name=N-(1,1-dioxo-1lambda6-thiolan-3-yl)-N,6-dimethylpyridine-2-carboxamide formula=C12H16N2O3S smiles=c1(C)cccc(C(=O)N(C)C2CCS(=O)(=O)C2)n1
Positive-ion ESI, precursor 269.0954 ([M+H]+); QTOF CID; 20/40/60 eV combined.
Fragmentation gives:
data <- data.frame(mz = c(65.039, 92.050, 120.045, 269.096),
  intensity = c(86, 999, 363, 373),
  ion = c("C5H5+", "C6H6N+", "C7H6NO+", "C12H17N2O3S+"))
CCS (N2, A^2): 154.6
